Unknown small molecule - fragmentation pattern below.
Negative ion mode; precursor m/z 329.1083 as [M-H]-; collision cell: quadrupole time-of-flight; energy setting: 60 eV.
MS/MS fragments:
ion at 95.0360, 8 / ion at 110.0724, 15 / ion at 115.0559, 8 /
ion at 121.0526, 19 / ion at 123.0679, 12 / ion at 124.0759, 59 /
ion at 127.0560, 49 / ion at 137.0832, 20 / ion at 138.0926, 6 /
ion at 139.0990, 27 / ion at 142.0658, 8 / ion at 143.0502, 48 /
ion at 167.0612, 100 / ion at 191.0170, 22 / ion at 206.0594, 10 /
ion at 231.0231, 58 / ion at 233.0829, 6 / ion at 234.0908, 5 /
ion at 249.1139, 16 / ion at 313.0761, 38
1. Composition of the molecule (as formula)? C16H18N4O2S
2. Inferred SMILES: CC(C)c1nc(NS(=O)(=O)c2ccc3ccccc3c2)n(C)n1
3. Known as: N-[1-methyl-3-(propan-2-yl)-1H-1,2,4-triazol-5-yl]naphthalene-2-sulfonamide
